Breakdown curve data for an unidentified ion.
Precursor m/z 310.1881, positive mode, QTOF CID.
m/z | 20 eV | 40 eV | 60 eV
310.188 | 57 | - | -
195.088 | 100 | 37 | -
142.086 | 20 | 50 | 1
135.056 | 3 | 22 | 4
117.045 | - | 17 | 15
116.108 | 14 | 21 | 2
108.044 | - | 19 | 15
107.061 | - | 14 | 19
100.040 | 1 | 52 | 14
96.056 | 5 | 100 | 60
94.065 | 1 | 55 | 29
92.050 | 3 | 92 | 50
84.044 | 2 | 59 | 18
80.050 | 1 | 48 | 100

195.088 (C8H11N4O2+) is most intense at low collision energy but is overtaken by 80.050 (C5H6N+) at high collision energy.
What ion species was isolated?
[M+H]+
What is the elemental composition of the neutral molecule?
C14H23N5O3
Enter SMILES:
COC1CN(C(=O)N2CC(C)OC(C)C2)CC1c1c[nH]nn1
